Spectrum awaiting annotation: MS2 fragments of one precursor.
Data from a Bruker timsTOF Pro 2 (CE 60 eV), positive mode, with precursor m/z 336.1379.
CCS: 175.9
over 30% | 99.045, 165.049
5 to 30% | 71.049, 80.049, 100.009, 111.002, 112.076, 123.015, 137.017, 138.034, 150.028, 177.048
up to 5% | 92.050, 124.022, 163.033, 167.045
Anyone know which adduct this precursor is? [M+H]+
MONOISOTOPIC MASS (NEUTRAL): 335.1304
Can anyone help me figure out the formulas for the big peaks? 177.048 C9H9N2S+, 165.049 C8H9N2S+, 137.017 C6H5N2S+, 99.045 C5H7O2+, 71.049 C4H7O+
Elemental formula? C16H21N3O3S
What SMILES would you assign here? COC(=O)CC1CN(Cc2c(C3CC3)nc3sccn23)CCO1
Any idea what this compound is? methyl 2-[4-({6-cyclopropylimidazo[2,1-b][1,3]thiazol-5-yl}methyl)morpholin-2-yl]acetate
